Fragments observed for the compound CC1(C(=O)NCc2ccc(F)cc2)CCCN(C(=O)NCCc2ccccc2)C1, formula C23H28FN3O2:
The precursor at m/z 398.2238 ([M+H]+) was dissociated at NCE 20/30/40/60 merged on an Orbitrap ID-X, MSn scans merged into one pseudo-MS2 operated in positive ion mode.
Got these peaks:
57.0134 | 18; 59.0291 | 7; 63.0228 | 9 = C5H3+; 69.0697 | 5 = C5H9+; 70.0650 | 28 = C4H8N+; 83.0290 | 33; 98.0962 | 100 = C6H12N+; 109.0446 | 60 = C7H6F+; 121.0282 | 14; 126.0911 | 9 = C7H12NO+; 164.0704 | 10 = C9H10NO2+; 220.1331 | 17; 251.1553 | 83 = C14H20FN2O+; 273.1600 | 7 = C16H21N2O2+; 277.1348 | 12 = C15H18FN2O2+; 398.2238 | 24 = C23H29FN3O2+
